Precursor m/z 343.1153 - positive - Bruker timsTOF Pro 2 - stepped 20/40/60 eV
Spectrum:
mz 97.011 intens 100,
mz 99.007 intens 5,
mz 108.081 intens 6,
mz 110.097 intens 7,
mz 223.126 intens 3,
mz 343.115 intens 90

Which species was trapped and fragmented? [M+H]+. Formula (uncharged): C15H22N2O3S2. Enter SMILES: CS(=O)(=O)CC(=O)N(Cc1ccsc1)C1CC12CCNCC2.
